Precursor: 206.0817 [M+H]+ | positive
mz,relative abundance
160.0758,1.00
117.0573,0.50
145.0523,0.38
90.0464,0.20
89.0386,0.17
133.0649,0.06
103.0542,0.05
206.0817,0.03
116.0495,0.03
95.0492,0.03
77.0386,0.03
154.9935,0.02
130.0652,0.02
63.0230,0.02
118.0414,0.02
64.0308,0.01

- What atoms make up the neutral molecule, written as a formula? C11H11NO3
- Calculated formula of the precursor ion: C11H12NO3+
- Fragment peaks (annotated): 160.0758 C10H10NO+; 145.0523 C9H7NO+; 117.0573 C8H7N+
- Natural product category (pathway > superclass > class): Alkaloids / Tryptophan alkaloids / Simple indole alkaloids
- Can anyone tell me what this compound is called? 5-Methoxyindole-3-acetic acid
- Report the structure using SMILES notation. C(=O)(O)Cc1c[nH]c2ccc(OC)cc12
- MS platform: Orbitrap ID-X, MSn scans merged into one pseudo-MS2
- Collision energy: merged NCE 20/30/40/60
